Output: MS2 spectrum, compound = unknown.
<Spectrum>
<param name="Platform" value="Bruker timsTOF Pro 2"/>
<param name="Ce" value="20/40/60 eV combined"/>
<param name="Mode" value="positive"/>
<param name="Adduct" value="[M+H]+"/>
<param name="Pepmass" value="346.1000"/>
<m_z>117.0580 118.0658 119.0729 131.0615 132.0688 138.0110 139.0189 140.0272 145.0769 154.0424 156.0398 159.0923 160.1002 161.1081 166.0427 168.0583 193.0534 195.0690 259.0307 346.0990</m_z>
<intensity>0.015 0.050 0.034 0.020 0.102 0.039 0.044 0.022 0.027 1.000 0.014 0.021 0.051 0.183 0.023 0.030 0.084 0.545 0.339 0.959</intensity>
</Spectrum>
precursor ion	C14H21ClN3O3S+
neutral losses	C4H9NO (morpholine) to 259.0307
formula	C14H20ClN3O3S
groups	aniline nitrogen; sulfonamide; benzene ring; piperazine; morpholine; aryl chloride
smiles	O=S(=O)(N1CCOCC1)N1CCN(c2ccccc2Cl)CC1
